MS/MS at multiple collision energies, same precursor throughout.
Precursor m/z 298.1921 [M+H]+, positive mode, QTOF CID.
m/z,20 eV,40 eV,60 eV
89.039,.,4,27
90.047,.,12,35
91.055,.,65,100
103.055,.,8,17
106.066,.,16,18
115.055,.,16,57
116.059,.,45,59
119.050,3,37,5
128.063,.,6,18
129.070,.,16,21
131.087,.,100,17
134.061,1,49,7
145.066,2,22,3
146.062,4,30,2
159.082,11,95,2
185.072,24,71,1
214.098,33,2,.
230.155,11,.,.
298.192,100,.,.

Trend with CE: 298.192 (C18H24N3O+) dominant early, 91.055 (C7H7+) dominant late.
Major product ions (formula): 230.155 C15H20NO+, 214.098 C12H12N3O+, 185.072 C11H9N2O+, 159.082 C11H11O+, 146.062 C9H8NO+, 134.061 C8H8NO+, 119.050 C8H7O+, 106.066 C7H8N+
Formula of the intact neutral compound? C18H23N3O
Enter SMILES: c1nccn1Cc1cccc(C(=O)NC2C(C)(C)C2(C)C)c1
Identified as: 3-[(1H-imidazol-1-yl)methyl]-N-(2,2,3,3-tetramethylcyclopropyl)benzamide
